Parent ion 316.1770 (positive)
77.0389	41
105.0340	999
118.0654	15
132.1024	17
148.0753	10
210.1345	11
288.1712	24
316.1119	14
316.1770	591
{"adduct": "[M+H]+", "candidate_formulas": "C16H21N5O2 (+0.6 ppm), C16H29NOS2 (+2.1 ppm), C14H26N3O3P (-4.6 ppm), C8H26ClN9S (-7.4 ppm), C14H20F3N5 (+8.4 ppm); 23 CHNOPSFCl formulas within 10 ppm", "formula": "C16H21N5O2", "diagnostic_ions": "105.0340 = benzoyl; 77.0389 = phenyl", "groups": "amide, benzene ring", "name": "N-methyl-N-({2-[2-(oxolan-2-yl)ethyl]-2H-1,2,3,4-tetrazol-5-yl}methyl)benzamide", "smiles": "CN(Cc1nnn(CCC2CCCO2)n1)C(=O)c1ccccc1", "instrument": "Bruker timsTOF Pro 2", "collision_energy": "20 eV", "ccs": "174.1"}
